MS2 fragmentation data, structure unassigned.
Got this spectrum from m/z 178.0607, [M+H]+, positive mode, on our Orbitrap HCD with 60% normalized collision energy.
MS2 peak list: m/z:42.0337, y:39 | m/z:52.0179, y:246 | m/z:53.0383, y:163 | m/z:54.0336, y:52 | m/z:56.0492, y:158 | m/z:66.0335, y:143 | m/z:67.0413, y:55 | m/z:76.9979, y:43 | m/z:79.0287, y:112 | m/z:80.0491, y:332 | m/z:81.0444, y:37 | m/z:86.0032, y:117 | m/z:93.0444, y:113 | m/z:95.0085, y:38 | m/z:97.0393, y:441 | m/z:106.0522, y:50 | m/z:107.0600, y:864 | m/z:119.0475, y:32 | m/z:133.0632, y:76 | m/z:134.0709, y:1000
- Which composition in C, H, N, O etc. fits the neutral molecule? C8H7N3O2
- Putative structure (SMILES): O=C(O)c1nccn2cc(C)nc12
